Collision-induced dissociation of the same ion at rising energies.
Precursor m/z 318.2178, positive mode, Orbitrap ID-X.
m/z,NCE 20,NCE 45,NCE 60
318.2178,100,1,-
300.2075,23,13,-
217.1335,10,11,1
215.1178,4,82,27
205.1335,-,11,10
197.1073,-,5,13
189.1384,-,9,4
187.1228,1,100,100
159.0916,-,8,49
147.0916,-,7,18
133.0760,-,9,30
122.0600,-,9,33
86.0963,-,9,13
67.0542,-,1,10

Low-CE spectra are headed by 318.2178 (C18H28N3O2+); high-CE spectra are headed by 187.1228 (C12H15N2+).
Adduct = [M+H]+
Formula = C18H27N3O2
Smiles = CC(O)c1cccc(N2CCC(C(=O)N3CCCCC3)CC2)n1
